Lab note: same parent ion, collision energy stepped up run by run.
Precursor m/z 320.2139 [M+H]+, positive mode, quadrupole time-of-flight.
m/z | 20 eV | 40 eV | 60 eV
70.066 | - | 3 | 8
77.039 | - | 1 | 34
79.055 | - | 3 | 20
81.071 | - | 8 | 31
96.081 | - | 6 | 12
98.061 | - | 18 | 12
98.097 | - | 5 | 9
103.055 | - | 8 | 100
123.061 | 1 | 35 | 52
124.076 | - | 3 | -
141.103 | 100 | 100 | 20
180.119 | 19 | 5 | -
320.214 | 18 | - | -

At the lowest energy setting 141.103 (C7H13N2O+) is the base peak; at the highest, 103.055 (C8H7+) is.
fragments: 180.119 C11H15FN+; 141.103 C7H13N2O+; 123.061 C8H8F+; 103.055 C8H7+; 98.061 C5H8NO+; 96.081 C6H10N+; 81.071 C6H9+
formula: C18H26FN3O
smiles: O=C(NCCC1CCCN1)N(CCc1ccc(F)cc1)C1CC1
name: 1-cyclopropyl-1-[2-(4-fluorophenyl)ethyl]-3-{2-[(2R)-pyrrolidin-2-yl]ethyl}urea
